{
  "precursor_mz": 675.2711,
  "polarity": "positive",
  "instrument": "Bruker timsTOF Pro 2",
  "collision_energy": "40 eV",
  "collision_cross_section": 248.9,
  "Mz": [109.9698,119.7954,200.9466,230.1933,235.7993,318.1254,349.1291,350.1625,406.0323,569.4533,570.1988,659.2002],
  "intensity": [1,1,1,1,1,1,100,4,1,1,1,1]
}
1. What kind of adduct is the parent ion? [2M+Na]+
2. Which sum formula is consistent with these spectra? C14H22N4O3S
3. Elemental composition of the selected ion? C28H44N8NaO6S2+
4. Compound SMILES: Cn1ccnc1C1C(CNS(C)(=O)=O)CCC(=O)N1C1CC1
